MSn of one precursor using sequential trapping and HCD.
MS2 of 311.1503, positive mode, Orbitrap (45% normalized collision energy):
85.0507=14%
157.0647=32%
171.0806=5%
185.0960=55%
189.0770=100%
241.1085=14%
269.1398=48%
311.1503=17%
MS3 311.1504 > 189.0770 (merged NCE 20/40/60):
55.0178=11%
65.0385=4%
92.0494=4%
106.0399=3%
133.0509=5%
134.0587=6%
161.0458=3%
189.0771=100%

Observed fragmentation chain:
C17H19N4O2+ -(C8H10O)-> C9H9N4O+
1. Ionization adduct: [M+H]+
2. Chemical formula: C17H18N4O2
3. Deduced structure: CCOc1ccc(C2C3=C(CCCC3=O)Nc3ncnn32)cc1
